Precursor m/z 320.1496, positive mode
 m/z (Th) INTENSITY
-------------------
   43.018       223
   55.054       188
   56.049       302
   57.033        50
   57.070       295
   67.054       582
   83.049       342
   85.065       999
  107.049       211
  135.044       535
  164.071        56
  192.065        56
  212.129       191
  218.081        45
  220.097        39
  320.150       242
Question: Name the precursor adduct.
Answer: [M+H]+
Question: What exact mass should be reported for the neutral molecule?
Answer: 319.1420
Question: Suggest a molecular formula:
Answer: C17H21NO5
Question: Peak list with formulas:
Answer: 135.044 C8H7O2+, 85.065 C5H9O+, 83.049 C5H7O+, 67.054 C5H7+, 56.049 C3H6N+
Question: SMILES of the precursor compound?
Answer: O=C(C1COc2ccccc2O1)N1CC(OCC2CCOC2)C1
Question: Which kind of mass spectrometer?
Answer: Orbitrap ID-X
Question: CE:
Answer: NCE 30
